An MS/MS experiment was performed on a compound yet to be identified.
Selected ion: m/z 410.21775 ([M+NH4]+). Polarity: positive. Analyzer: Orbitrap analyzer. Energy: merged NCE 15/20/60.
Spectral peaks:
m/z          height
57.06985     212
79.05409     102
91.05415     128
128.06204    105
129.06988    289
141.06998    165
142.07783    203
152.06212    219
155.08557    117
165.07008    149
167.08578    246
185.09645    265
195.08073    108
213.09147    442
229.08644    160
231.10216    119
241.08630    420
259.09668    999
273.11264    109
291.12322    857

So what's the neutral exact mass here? 392.1835. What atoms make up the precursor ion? C21H32NO7+. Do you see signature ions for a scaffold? 57.06985 = butyl cation. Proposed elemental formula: C21H28O7. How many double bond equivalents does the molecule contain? 8. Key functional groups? ester; lactone; aldehyde; alcohol; methoxy. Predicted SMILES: C=C1C(=O)OC2C=C(CO)CCC=C(C=O)C(OC)C(OC(=O)C(C)CC)C12. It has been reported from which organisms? Lecocarpus lecocarpoides, Acanthospermum hispidum.
